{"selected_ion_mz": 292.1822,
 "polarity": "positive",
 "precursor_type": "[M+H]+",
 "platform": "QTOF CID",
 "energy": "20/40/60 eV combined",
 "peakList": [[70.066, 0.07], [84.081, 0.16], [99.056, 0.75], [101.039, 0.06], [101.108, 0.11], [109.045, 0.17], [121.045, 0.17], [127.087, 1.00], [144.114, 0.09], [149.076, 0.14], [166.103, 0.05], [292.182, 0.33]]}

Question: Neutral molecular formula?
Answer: C16H22FN3O
Question: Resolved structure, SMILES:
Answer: CNC1CCN(C(=O)NCC2(c3ccc(F)cc3)CC2)C1
Question: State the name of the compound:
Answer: N-{[1-(4-fluorophenyl)cyclopropyl]methyl}-3-(methylamino)pyrrolidine-1-carboxamide
